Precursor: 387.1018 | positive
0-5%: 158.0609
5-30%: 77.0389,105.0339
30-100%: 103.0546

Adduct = [M+H]+
Candidate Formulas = C13H17F3N2O8 (+2.1 ppm), C19H18N2O5S (+2.3 ppm), C8H22Cl2F2N8OS (-9.6 ppm); 176 CHNOPSFCl formulas within 10 ppm
Formula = C19H18N2O5S
Smiles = CN(C)S(=O)(=O)c1ccc(C(=O)OCc2ncc(-c3ccccc3)o2)cc1
Name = (5-phenyl-1,3-oxazol-2-yl)methyl 4-(dimethylsulfamoyl)benzoate
Instrument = Bruker timsTOF Pro 2
Collision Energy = 60 eV
Ccs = 201.8
